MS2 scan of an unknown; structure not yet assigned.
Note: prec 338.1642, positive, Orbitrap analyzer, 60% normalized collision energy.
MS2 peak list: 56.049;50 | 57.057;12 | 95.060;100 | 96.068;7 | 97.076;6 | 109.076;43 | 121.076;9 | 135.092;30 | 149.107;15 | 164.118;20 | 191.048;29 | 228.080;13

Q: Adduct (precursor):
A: [M+H]+
Q: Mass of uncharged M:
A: 337.1572
Q: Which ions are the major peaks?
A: 164.118 C9H14N3+; 135.092 C8H11N2+; 109.076 C6H9N2+; 95.060 C5H7N2+; 56.049 C3H6N+
Q: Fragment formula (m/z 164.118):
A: C9H14N3+
Q: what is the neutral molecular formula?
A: C15H23N5O2S
Q: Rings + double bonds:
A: 7
Q: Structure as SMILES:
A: CCn1cc(S(=O)(=O)N2CCCC(c3ccn(C)n3)C2)nc1C
